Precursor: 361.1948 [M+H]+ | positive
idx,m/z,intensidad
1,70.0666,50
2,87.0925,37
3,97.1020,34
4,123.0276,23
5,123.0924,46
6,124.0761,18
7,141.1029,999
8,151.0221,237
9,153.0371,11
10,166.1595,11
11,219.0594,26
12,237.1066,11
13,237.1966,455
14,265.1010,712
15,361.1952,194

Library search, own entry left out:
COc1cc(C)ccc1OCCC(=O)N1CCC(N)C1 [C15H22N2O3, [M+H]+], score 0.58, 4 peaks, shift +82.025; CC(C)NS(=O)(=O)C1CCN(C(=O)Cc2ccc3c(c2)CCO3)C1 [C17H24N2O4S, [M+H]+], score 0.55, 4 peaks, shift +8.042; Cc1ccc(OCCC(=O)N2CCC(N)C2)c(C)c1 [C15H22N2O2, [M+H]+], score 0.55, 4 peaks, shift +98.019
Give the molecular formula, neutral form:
C20H28N2O2S
What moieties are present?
amide; tertiary amine; thioether; benzene ring; pyrrolidine
Give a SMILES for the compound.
O=C(NC1CCN(C2CCCCCC2)C1)C1CSc2ccccc2O1
Instrument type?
Bruker timsTOF Pro 2
Energy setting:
40 eV
CCS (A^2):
188.8
